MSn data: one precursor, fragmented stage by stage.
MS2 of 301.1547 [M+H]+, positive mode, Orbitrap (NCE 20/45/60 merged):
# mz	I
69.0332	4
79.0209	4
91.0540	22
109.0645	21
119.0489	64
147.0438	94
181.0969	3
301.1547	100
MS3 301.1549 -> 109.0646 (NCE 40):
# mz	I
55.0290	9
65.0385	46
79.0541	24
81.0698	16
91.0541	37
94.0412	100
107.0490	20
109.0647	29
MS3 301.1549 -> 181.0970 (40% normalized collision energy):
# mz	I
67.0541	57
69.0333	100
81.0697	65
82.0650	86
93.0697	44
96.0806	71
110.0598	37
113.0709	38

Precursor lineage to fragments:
C17H21N2O3+ -(C10H12N2O2)-> C7H9O+
C17H21N2O3+ -(C8H8O)-> C9H13N2O2+
1. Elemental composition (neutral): C17H20N2O3
2. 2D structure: O=C1CC2(CCN(C(=O)c3ccc4c(c3)COC4)CC2)CN1
